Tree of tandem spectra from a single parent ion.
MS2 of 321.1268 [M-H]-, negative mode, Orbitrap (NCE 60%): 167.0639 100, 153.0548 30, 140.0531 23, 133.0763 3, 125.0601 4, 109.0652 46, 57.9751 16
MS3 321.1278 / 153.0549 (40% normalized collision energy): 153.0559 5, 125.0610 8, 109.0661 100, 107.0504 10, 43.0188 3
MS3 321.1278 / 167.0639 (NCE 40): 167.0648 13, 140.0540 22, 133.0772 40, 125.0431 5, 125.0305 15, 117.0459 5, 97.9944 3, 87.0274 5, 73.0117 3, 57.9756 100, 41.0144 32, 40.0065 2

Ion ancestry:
C16H21N2O3S-, minus C8H12N2S gives C8H9O3-
C16H21N2O3S-, minus C8H10O3 gives C8H11N2S-
Formula	C16H22N2O3S
Name	2-[(6-methyl-4,5,6,7-tetrahydro-1,3-benzothiazol-2-yl)carbamoyl]cyclohexanecarboxylic acid
Smiles	CC1CCc2nc(NC(=O)C3CCCCC3C(=O)O)sc2C1
